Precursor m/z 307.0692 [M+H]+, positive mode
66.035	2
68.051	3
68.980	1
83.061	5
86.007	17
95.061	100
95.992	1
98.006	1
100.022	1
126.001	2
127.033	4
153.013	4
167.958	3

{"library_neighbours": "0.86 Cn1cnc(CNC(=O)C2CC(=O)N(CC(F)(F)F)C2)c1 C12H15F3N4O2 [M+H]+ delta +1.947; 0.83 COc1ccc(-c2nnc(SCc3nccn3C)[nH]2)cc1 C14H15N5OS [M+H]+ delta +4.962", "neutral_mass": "306.0609", "candidate_formulas": "C7H11ClF4N6O (+0.1 ppm), C13H14N4OS2 (+3.3 ppm), C11H18Cl2F2O3 (+5.9 ppm), C9H11F5N2O4 (-6.5 ppm), C7H17Cl2FN6S (+7.4 ppm); 75 CHNOPSFCl formulas within 10 ppm", "formula": "C13H14N4OS2", "precursor_ion": "C13H15N4OS2+", "fragments": "127.033 C5H7N2S+; 95.061 C5H7N2+; 83.061 C4H7N2+", "groups": "thioether, thiophene, pyrazole, pyrimidine", "smiles": "CCn1c(SCc2cnn(C)c2)nc2ccsc2c1=O", "name": "3-ethyl-2-{[(1-methyl-1H-pyrazol-4-yl)methyl]sulfanyl}-3H,4H-thieno[3,2-d]pyrimidin-4-one", "instrument": "Bruker timsTOF Pro 2", "collision_energy": "60 eV"}
